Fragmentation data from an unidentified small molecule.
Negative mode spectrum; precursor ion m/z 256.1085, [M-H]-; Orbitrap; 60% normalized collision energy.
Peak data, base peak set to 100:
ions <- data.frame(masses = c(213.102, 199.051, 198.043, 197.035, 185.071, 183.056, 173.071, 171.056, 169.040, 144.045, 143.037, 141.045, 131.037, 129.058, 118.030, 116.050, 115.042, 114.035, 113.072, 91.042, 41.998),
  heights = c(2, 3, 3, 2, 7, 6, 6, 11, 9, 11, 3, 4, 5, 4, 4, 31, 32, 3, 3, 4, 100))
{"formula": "C14H15N3O2", "smiles": "O=C1CN(C(=O)c2ccc3cc[nH]c3c2)CCCN1"}
